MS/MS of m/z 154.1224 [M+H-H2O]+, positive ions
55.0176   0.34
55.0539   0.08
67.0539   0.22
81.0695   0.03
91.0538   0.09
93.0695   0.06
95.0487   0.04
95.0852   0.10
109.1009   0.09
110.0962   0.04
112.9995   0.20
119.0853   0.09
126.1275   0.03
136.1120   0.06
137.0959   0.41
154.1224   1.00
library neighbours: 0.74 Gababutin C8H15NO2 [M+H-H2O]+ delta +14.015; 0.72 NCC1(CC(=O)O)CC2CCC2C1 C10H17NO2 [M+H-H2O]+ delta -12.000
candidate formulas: C9H17NO2 (-1.4 ppm)
formula: C9H17NO2
fragments: 137.0959 C9H13O+, 67.0539 C5H7+, 55.0176 C3H3O+
smiles: C(N)C1(CC(=O)O)CCCCC1
name: gabapentin
instrument: Orbitrap ID-X
collision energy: stepped or merged NCE 20/30/60
